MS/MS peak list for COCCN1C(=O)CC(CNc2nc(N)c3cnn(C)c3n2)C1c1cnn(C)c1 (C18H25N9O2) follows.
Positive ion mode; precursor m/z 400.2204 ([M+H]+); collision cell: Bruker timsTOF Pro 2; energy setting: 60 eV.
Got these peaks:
[119.0355,0.040];[121.0518,0.053];[121.0764,0.056];[123.0676,0.027];[133.0765,0.052];[135.0671,0.067];[148.0627,0.688];[177.0889,1.000]
CCS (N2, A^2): 194.1
